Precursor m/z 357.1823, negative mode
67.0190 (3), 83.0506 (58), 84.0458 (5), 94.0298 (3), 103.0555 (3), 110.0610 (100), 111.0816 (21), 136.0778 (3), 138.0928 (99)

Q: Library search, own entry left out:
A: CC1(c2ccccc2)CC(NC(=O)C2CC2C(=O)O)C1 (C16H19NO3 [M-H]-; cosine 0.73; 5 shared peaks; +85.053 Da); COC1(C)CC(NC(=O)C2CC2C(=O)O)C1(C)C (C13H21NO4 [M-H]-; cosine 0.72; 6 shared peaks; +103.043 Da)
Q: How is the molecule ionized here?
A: [M-H]-
Q: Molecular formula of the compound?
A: C20H26N2O4
Q: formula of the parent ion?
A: C20H25N2O4-
Q: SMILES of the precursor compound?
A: C(=O)(CCc1ccc(C(=O)O)cc1)N1CCN(C(=O)C2CC2)CC1(C)C
Q: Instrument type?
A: Bruker timsTOF Pro 2
Q: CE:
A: 60 eV
Q: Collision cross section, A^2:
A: 194.3
